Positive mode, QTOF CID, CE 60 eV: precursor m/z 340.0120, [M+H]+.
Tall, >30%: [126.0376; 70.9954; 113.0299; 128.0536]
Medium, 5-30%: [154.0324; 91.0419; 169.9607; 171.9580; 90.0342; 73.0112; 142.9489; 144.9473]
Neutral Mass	339.0041
Precursor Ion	C13H15BrN3OS+
Formula	C13H14BrN3OS
Rdbe	8
Smiles	CCc1nc(C)c(C(=O)Nc2ncc(C)cc2Br)s1
